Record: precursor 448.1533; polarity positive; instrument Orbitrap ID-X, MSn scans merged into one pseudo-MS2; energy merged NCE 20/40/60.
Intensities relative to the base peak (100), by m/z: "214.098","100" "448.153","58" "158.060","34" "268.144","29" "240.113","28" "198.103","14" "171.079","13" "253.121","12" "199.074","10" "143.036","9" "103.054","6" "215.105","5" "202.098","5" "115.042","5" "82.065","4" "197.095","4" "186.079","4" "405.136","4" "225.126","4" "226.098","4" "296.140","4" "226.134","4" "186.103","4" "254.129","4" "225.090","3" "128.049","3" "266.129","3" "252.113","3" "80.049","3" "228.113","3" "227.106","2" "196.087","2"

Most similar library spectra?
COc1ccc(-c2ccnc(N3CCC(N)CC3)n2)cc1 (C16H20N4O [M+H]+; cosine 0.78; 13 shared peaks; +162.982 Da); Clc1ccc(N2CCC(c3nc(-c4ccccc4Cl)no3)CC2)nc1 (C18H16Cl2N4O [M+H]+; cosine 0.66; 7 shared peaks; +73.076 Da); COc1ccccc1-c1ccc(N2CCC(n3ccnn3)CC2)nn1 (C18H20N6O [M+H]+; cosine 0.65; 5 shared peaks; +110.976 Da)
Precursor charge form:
[M+H]+
Q: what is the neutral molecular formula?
C24H22ClN5O2
Annotated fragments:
268.144 C16H18N3O+; 214.098 C12H12N3O+; 158.060 C10H8NO+
Structure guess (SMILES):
COc1ccc(-c2cc(N3CCC(C(=O)Nc4cc(Cl)ccc4C#N)CC3)ncn2)cc1
